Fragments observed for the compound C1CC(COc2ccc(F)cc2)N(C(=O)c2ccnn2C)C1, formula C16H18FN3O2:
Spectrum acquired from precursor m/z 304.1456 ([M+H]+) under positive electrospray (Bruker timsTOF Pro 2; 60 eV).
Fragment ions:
30-100%: [95.061; 109.041]
5-30%: [77.039; 95.029 [C6H4F+]; 103.055]
0-5%: [83.030 [C5H4F+]; 109.077; 123.093]
